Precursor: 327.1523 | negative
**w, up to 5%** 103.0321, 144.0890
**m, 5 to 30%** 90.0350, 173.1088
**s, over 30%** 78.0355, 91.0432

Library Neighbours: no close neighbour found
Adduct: [M-H]-
Candidate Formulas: C19H21FN2O2 (+2.7 ppm), C14H27F2O4P (-5.9 ppm), C14H21F5N2O (+6.6 ppm); 44 CHNOPSFCl formulas within 10 ppm
Formula: C19H21FN2O2
Groups: carboxylic acid, tertiary amine, benzene ring, pyridine, pyrrolidine, aryl fluoride
Smiles: CC1(Cc2ccc(F)cc2)CCCN1Cc1cncc(C(=O)O)c1
Instrument: Bruker timsTOF Pro 2
Collision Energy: 60 eV
Ccs: 184.6
